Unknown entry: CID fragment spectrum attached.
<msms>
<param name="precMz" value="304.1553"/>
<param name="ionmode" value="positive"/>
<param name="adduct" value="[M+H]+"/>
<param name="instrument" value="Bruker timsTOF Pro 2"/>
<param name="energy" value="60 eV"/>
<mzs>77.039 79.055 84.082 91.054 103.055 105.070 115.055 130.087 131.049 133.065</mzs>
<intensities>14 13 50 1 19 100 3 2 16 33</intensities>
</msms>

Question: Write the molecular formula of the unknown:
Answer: C17H21NO4
Question: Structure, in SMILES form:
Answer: O=C(O)C1CCCCN1C(=O)CC1CCOc2ccccc21
